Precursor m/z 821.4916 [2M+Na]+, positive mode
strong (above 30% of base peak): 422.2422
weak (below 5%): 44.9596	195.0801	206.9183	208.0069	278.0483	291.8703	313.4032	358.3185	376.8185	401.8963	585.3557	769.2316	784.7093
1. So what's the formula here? C23H33N3O3
2. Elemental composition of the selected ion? C46H66N6NaO6+
3. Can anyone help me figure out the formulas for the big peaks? 422.2422 C23H33N3NaO3+, 195.0801 C14H11O+
4. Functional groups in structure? amide; tertiary amine; benzene ring; piperidine
5. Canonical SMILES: CC1(C)Cc2cccc(CN3CCC(C(=O)N4CCC(C(N)=O)CC4)CC3)c2O1
6. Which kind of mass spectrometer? Bruker timsTOF Pro 2
7. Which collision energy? 20/40/60 eV combined
8. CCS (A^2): 282.3
